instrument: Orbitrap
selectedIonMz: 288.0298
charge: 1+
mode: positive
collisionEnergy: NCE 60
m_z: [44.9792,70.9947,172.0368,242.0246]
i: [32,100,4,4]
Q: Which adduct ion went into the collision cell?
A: [M+H]+
Q: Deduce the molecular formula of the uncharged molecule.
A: C12H8F3NO2S
Q: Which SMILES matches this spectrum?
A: O=C(O)Cc1csc(-c2cccc(C(F)(F)F)c2)n1
